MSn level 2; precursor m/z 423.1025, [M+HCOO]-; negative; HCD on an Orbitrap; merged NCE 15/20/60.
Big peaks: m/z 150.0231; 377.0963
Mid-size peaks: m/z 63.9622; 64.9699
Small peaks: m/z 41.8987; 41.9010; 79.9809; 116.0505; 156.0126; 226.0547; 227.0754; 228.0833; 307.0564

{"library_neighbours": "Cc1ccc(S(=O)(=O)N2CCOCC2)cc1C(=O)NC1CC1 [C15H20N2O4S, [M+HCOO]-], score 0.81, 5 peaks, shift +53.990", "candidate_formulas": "C21H15F5O (0.0 ppm), C18H19FN2O4S (-1.7 ppm), C13H28ClO6PS (+2.7 ppm), C13H22F4N2O2S2 (-4.2 ppm); 77 CHNOPSFCl formulas within 5 ppm", "formula": "C18H19FN2O4S", "fragments": "377.0963 C18H18FN2O4S-, 150.0231 C4H8NO3S-, 64.9699 HO2S-, 63.9622 O2S-", "neutral_losses": "CH2O2 (formic acid from the adduct) to 377.0963", "smiles": "Cc1cc(NC(=O)c2cccc(S(=O)(=O)NC3CCOC3)c2)ccc1F"}
